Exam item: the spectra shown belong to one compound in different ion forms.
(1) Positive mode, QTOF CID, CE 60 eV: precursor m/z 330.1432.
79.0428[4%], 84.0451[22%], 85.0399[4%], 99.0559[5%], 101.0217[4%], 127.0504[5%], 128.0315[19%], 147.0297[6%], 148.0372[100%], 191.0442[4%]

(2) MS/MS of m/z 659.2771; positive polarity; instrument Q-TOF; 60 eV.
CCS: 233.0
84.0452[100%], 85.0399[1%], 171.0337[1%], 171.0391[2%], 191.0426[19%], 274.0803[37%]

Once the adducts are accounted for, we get 329.1359 from 330.1432 as [M+H]+, 329.1349 from 659.2771 as [2M+H]+.
formula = C15H18F3N3O2
fragments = from the [M+H]+ precursor, 148.0372 C6H5F3N+; 147.0297 C6H4F3N+; 127.0504 C5H7N2O2+; 99.0559 C4H7N2O+; 84.0451 C4H6NO+
smiles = CC(C)(C)N1CC(NC(=O)c2ccncc2C(F)(F)F)CC1=O
